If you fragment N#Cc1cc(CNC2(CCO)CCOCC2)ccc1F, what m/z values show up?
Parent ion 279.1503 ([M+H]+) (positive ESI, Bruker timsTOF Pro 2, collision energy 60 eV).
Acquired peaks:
77.0399 49
79.0555 29
81.0713 23
91.0554 30
93.0712 5
102.0347 2
107.0302 56
114.0348 12
122.0412 2
134.0409 100
151.0674 5
